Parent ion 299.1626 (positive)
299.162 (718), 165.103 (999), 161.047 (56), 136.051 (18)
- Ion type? [M+H]+
- From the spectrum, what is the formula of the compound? C15H18N6O
- SMILES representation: Cn1nc(C(C)(C)C)cc1C(=O)Nc1ccnc2ccnn12
- Assigned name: 3-tert-butyl-1-methyl-N-{pyrazolo[1,5-a]pyrimidin-7-yl}-1H-pyrazole-5-carboxamide
- Which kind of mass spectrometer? Bruker timsTOF Pro 2
- Energy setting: 20 eV
- Collision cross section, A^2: 179.6
